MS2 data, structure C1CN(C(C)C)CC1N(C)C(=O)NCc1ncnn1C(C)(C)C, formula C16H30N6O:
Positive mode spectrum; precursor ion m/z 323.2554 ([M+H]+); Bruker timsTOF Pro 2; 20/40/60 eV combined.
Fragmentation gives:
70.0653 (18), 82.0399 (16), 99.0557 (9), 112.1123 (19), 115.1228 (2), 125.0463 (23), 143.1548 (100), 181.1085 (3), 267.1927 (3), 323.2561 (25)
